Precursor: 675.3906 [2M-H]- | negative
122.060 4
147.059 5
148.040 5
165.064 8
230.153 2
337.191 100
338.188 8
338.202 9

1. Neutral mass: 338.1994
2. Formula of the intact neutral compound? C21H26N2O2
3. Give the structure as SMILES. [nH]1cc(CCC(=O)NC2CCCc3ccc(C(C)C)cc32)ccc1=O
4. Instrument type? Bruker timsTOF Pro 2
5. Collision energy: 20/40/60 eV combined
6. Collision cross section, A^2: 257.7
